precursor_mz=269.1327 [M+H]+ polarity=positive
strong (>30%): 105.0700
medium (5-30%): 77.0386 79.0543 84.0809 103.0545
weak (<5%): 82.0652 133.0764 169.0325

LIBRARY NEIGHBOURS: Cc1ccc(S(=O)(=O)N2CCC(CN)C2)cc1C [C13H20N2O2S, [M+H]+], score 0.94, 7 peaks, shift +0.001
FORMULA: C13H20N2O2S
DIAGNOSTIC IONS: 77.0386 = phenyl
SMILES: c1cc(C)cc(C)c1S(=O)(=O)N1CCCC1CN
NAME: 1-[1-(2,4-dimethylbenzenesulfonyl)pyrrolidin-2-yl]methanamine
INSTRUMENT: Bruker timsTOF Pro 2
COLLISION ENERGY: 40 eV
CCS: 163.6
